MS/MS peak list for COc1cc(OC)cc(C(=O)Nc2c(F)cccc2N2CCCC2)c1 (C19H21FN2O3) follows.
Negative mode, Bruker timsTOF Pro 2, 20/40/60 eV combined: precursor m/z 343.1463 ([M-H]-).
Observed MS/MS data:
m/z,intensité
266.105,15
266.110,13
278.107,13
293.129,80
309.123,100
310.131,8
343.147,95
CCS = 185.8
